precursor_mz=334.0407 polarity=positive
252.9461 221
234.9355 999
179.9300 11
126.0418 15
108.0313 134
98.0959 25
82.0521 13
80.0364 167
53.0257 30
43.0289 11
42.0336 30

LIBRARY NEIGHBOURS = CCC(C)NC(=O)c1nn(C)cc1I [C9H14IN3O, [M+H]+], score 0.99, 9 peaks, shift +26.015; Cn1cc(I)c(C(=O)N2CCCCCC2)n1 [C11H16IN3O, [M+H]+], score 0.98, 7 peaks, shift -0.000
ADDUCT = [M+H]+
FORMULA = C11H16IN3O
PRECURSOR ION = C11H17IN3O+
NAME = (4-iodo-1-methyl-1H-pyrazol-3-yl)(3-methylpiperidin-1-yl)methanone
SMILES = n1c(C(=O)N2CCCC(C)C2)c(I)cn1C
INSTRUMENT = Orbitrap ID-X
COLLISION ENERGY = NCE 60%
